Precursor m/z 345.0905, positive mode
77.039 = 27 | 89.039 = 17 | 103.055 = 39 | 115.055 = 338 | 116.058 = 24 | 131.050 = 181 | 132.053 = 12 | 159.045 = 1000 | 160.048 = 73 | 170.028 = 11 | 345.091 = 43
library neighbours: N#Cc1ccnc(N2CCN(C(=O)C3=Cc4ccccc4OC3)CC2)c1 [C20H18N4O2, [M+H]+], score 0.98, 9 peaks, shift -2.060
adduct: [M+H]+
formula: C17H16N2O4S
diagnostic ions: 77.039 = phenyl
groups: ester; amide; benzene ring; thiazole
smiles: CCOC(=O)c1csc(CNC(=O)C2=Cc3ccccc3OC2)n1
instrument: Bruker timsTOF Pro 2
collision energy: 20/40/60 eV combined
ccs: 184.6
